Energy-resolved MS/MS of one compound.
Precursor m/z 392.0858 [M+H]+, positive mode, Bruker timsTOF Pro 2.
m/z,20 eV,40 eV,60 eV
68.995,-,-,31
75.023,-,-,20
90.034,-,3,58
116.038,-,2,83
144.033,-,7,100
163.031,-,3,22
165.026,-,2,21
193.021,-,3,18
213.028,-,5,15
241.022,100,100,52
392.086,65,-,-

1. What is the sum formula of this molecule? C18H12F3N3O4
2. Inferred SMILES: O=C(Nc1cccc2c1OCCO2)c1ccc(-c2noc(C(F)(F)F)n2)cc1
3. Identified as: N-(2,3-dihydro-1,4-benzodioxin-5-yl)-4-[5-(trifluoromethyl)-1,2,4-oxadiazol-3-yl]benzamide
